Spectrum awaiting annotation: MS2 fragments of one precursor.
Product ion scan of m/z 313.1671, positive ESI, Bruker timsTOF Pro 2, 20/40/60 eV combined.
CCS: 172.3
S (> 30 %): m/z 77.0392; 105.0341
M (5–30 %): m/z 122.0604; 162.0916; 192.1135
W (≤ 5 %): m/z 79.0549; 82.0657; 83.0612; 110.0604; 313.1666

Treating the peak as [M+H]+ leaves a neutral of 313.1671 - 1.0073 = 312.1598 Da.
formula_candidates=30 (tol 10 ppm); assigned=C17H20N4O2; error=+3.8 ppm; rdbe=10
Product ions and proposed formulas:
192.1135 C10H14N3O+, loss of C7H7NO
162.0916 C10H12NO+, loss of C7H9N3O
122.0604 C7H8NO+, loss of C10H13N3O
105.0341 C7H5O+, loss of C10H16N4O; benzoyl
77.0392 C6H5+, loss of C11H16N4O2; phenyl
It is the C17H20N4O2 compound drawn as n1c(C(C)(C)NC(=O)c2ccccc2)noc1CCCCC#N.
